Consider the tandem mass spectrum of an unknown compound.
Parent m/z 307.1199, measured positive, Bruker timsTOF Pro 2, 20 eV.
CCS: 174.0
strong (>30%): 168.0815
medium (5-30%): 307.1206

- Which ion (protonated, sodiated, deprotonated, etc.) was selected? [M+H]+
- If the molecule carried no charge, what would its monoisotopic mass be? 306.1117
- Elemental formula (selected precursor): C17H15N4O2+
- Peak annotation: 168.0815 C12H10N+
- How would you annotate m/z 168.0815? C12H10N+
- From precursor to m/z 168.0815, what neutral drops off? C5H5N3O2
- From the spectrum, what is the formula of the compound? C17H14N4O2
- In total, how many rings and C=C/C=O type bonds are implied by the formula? 13
- Present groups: amide, benzene ring, pyridine
- Write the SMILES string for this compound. O=C(NC(c1ccccc1)c1ccccn1)c1ccc(=O)[nH]n1
- Known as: 6-oxo-N-[phenyl(pyridin-2-yl)methyl]-1,6-dihydropyridazine-3-carboxamide
